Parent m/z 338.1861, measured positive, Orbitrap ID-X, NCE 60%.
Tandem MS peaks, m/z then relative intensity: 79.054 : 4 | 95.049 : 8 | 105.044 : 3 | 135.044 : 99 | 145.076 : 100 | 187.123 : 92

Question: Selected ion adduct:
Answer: [M+H]+
Question: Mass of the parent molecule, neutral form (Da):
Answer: 337.1790
Question: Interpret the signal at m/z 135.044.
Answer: C8H7O2+
Question: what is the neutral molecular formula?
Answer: C20H23N3O2
Question: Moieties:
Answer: amide, methoxy, benzene ring, imidazole
Question: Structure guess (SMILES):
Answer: CCCn1c(CCNC(=O)c2ccccc2OC)nc2ccccc21
